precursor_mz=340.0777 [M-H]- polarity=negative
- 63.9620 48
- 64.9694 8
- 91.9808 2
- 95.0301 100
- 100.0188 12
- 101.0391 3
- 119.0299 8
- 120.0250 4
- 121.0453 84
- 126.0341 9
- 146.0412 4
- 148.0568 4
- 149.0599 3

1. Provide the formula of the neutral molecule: C14H16FN3O4S
2. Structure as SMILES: CN(C)C(=O)CNS(=O)(=O)Cc1cc(-c2ccc(F)cc2)no1
3. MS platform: Bruker timsTOF Pro 2
4. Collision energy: 60 eV
5. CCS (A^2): 179.2
